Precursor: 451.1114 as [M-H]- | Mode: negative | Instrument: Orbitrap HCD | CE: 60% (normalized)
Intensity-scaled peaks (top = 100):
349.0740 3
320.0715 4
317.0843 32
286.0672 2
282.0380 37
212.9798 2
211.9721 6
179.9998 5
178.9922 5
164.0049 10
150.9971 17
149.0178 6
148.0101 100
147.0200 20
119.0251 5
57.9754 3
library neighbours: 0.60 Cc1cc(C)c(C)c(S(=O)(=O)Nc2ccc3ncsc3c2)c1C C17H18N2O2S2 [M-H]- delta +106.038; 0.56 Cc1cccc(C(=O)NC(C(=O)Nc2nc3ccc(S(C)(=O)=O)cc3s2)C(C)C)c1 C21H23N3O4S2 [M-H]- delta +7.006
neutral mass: 452.1188
formula: C19H24N4O5S2
fragments: 282.0380 C11H12N3O2S2-; 149.0178 C7H5N2S-; 148.0101 C7H4N2S-
smiles: COCCN1CC(C(=O)Nc2nc3ccc(S(=O)(=O)N4CCCC4)cc3s2)CC1=O
